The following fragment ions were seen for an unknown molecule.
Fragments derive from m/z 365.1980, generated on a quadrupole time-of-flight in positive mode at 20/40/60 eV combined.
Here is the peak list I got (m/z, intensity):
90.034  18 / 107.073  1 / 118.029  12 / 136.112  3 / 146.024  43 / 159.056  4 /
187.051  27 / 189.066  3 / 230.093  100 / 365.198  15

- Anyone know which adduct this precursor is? [M+H]+
- m/z 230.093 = C12H12N3O2+
- Formula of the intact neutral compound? C21H24N4O2
- Ring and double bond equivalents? 12
- Candidate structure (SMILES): N(CCN(CC)c1ccccc1C)C(=O)c1ccc(-c2nnc(C)o2)cc1
